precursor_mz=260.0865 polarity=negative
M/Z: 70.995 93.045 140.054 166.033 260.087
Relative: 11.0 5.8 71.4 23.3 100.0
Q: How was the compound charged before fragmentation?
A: [M-H]-
Q: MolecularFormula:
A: C13H15N3OS
Q: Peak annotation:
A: 166.033 C8H8NOS-, 140.054 C7H10NS-, 93.045 C5H5N2-
Q: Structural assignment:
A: CC(C)c1nc(CC(=O)Nc2cccnc2)cs1
Q: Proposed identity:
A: 2-[2-(propan-2-yl)-1,3-thiazol-4-yl]-N-(pyridin-3-yl)acetamide
Q: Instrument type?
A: Bruker timsTOF Pro 2
Q: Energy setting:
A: 20 eV
Q: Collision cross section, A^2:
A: 167.6
